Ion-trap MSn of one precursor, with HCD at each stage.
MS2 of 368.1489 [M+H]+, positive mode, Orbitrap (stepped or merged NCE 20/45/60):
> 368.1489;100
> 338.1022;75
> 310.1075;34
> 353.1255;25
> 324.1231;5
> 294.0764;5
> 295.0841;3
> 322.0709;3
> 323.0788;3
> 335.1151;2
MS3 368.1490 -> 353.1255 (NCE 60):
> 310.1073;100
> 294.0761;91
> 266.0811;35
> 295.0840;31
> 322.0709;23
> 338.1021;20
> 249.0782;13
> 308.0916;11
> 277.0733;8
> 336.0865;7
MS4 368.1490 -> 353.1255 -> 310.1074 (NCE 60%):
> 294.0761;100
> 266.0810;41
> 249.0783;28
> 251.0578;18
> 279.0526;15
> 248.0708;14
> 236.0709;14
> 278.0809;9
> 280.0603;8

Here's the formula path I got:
C21H22NO5+ -(CH3)-> C20H19NO5+ -(C2H3O)-> C18H16NO4+
Q: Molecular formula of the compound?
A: C21H21NO5
Q: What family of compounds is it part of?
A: Organoheterocyclic compounds > Isoquinolines and derivatives
Q: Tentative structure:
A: COc1cc2c(cc1OC)-c1cc3ccc(OC)c(OC)c3c(=O)n1CC2
Q: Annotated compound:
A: Oxypalmatine
Q: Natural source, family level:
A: Menispermaceae
